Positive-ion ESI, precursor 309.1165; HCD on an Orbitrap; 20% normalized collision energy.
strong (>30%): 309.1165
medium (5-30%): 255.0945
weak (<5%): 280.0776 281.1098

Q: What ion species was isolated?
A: [M+H]+
Q: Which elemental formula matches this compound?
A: C17H16N4S
Q: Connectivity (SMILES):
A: CCc1cc2c(s1)-n1c(C)nnc1CN=C2c1ccccc1
Q: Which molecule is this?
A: Deschloroetizolam
